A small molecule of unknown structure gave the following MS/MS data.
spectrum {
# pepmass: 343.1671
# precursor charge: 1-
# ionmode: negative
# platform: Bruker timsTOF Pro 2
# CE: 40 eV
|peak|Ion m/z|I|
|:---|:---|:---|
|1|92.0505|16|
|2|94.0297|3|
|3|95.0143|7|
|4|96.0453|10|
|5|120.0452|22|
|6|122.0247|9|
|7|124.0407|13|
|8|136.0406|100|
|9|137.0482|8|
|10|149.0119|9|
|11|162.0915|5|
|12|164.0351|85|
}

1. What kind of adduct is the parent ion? [M-H]-
2. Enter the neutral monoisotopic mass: 344.1736
3. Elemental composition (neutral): C19H24N2O4
4. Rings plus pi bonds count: 9
5. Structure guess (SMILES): COc1c(C)cc(CN(C)C(=O)Cn2c(C)cc(O)cc2=O)cc1C
